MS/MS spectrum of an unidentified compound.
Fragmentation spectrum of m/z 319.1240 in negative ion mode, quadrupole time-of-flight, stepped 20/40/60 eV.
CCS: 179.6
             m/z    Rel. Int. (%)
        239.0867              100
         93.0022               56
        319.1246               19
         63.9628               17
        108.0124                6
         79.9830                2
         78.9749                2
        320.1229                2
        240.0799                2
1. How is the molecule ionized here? [M-H]-
2. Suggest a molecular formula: C15H20N4O2S
3. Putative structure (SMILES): CCS(=O)(=O)N1CCc2c(cccc2NCc2ncc[nH]2)C1
